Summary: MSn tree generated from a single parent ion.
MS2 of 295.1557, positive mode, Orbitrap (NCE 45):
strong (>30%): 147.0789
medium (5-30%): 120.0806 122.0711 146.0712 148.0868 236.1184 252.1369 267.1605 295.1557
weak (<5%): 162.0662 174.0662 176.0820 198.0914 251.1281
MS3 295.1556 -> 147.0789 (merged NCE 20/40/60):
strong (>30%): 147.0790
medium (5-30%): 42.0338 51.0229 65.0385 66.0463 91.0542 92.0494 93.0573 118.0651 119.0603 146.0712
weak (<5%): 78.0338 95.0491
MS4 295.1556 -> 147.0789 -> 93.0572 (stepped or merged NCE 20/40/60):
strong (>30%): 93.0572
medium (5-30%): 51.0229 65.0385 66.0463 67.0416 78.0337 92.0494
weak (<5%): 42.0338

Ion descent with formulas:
C17H19N4O+ -(C9H10NO)-> C8H9N3+ -(C2H2N2)-> C6H7N+
What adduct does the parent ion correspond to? [M+H]+
Elemental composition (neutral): C17H18N4O
Canonical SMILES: Cc1cccc(N(C)C(=O)c2cc(C)nc3n[nH]c(C)c23)c1
